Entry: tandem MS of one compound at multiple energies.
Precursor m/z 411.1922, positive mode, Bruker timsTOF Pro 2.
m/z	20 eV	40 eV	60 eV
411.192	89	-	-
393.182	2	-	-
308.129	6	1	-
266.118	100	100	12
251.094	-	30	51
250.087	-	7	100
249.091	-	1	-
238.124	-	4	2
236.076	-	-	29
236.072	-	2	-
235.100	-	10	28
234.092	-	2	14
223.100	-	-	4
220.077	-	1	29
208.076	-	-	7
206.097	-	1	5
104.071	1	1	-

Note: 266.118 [C17H16NO2+] is the top peak at low CE, replaced by 250.087 [C16H12NO2+] once the energy is high.
Ion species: [M+H]+. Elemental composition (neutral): C23H26N2O5. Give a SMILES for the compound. COc1ccc(-c2[nH]c3ccccc3c2CCC(=O)NC2COCC2O)c(OC)c1.
